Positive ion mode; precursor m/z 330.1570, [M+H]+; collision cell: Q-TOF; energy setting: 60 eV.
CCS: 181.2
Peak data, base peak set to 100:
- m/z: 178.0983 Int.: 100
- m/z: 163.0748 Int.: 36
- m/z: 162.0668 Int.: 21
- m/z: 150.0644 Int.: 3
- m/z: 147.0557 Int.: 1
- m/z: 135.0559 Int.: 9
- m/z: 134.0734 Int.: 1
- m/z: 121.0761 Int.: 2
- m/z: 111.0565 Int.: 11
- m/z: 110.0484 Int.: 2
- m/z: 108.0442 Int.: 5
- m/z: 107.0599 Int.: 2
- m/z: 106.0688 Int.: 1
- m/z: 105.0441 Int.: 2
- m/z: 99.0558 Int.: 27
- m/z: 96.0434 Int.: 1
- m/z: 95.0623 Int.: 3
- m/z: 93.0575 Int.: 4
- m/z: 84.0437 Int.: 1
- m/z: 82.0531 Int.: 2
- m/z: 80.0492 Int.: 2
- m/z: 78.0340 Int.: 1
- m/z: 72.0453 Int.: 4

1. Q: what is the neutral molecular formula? C16H19N5O3
2. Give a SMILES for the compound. CCc1nn(CCC(=O)Nc2cc(C)on2)c(=O)c(C#N)c1CC
